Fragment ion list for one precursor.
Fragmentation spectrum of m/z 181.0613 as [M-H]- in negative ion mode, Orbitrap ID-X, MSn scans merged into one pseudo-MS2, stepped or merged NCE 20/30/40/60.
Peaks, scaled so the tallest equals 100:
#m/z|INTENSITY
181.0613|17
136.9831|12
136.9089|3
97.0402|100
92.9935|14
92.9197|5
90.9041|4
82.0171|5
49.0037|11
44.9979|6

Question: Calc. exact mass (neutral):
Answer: 182.0691
Question: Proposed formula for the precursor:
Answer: C8H9N2O3-
Question: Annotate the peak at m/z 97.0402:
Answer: C4H5N2O-
Question: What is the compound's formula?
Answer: C8H10N2O3
Question: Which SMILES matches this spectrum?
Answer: OC(=O)C1(Oc2cnn(C)c2)CC1
